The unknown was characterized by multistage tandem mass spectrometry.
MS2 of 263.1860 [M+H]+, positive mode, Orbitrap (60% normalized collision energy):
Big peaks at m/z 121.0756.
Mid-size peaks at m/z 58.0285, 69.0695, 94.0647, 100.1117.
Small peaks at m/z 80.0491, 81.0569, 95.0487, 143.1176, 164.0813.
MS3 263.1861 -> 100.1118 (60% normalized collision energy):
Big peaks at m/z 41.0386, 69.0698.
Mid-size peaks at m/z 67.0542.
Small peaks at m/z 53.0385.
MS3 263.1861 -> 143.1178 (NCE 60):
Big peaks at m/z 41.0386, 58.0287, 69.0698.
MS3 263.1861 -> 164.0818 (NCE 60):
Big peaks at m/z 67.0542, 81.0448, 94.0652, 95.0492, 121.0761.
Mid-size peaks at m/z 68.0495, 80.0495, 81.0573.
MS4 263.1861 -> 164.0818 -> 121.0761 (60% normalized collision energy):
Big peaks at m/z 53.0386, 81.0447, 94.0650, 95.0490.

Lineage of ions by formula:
C14H23N4O+ -(C8H9N3O)-> C6H14N+
C14H23N4O+ -(C7H8N2)-> C7H15N2O+
C14H23N4O+ -(C6H13N)-> C8H10N3O+ -(CHNO)-> C7H9N2+
Deduce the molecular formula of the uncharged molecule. C14H22N4O. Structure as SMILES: CN(C(=O)NC1CCc2cn[nH]c2C1)C1CCCC1.
